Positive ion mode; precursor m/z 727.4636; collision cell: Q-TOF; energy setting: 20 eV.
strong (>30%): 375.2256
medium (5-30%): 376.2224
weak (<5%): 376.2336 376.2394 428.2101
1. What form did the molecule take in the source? [2M+Na]+
2. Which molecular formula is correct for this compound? C19H32N2O4
3. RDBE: 5
